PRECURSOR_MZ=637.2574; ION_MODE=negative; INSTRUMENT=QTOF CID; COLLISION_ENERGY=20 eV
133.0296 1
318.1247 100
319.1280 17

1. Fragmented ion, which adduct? [2M-H]-
2. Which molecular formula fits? C19H17N3O2
3. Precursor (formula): C38H33N6O4-
4. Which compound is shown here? N-(4-methyl-1-phenyl-1H-pyrazol-5-yl)-2,3-dihydro-1-benzofuran-3-carboxamide
5. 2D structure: c1(-n2ncc(C)c2NC(=O)C2COc3ccccc32)ccccc1
